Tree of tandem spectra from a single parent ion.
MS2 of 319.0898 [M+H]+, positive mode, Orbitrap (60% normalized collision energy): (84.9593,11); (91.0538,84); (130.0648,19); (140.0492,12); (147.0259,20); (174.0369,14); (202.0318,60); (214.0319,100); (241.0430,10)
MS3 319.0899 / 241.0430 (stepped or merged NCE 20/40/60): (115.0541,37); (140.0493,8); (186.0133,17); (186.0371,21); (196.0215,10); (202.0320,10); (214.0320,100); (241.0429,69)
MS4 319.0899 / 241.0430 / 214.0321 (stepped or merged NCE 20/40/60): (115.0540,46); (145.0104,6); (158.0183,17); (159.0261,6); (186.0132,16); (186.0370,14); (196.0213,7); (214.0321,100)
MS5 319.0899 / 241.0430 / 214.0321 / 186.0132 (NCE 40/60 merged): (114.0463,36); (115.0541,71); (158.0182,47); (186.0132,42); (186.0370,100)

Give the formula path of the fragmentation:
C19H15N2OS+, minus C6H6 gives C13H9N2OS+, minus CHN gives C12H8NOS+, minus CH2N gives C11H6OS+
1. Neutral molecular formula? C19H14N2OS
2. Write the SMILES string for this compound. O=c1[nH]c(Cc2ccccc2)nc2scc(-c3ccccc3)c12
3. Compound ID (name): 2-benzyl-5-phenylthieno[2,3-d]pyrimidin-4(3H)-one
